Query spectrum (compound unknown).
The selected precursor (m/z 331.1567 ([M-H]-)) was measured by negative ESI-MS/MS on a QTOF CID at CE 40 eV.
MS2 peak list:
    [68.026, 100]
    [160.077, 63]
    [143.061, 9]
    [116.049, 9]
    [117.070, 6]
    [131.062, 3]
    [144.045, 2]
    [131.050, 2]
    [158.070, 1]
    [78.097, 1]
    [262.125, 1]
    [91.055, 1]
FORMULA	C20H20N4O
SMILES	O=C(NCc1ccccc1Cn1cncn1)C1CC1c1ccccc1
NAME	2-phenyl-N-({2-[(1H-1,2,4-triazol-1-yl)methyl]phenyl}methyl)cyclopropane-1-carboxamide
